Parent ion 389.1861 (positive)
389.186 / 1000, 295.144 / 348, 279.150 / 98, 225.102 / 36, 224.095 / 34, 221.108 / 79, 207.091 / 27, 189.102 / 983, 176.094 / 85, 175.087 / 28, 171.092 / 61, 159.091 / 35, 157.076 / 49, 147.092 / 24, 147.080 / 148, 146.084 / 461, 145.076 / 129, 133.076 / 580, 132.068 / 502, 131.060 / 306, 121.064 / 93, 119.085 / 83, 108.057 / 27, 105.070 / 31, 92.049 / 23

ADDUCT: [M+H]+
CANDIDATE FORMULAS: C24H24N2O3 (+0.3 ppm), C14H30FN2O7P (+3.5 ppm), C19H33ClN2S2 (+3.7 ppm); 49 CHNOPSFCl formulas within 5 ppm
FORMULA: C24H24N2O3
SMILES: n1c(COc2ccccc2)n(CC(O)COc2ccc(C)cc2)c2ccccc12
INSTRUMENT: Orbitrap ID-X
COLLISION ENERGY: stepped or merged NCE 20/30/60
